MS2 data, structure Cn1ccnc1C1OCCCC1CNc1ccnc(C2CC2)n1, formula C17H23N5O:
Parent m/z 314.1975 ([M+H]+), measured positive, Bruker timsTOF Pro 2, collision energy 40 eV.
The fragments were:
S [>30%]: [167.119 [C9H15N2O+] 179.119 [C10H15N2O+] 148.088 [C8H10N3+]]
M [5-30%]: [111.056 [C5H7N2O+] 149.108 [C9H13N2+] 119.061 [C7H7N2+] 95.061 [C5H7N2+] 97.066 [C6H9O+] 121.077 [C7H9N2+] 122.084 [C7H10N2+]]
W [<5%]: [83.061 [C4H7N2+] 151.088 [C8H11N2O+]]
Collision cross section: 178.2
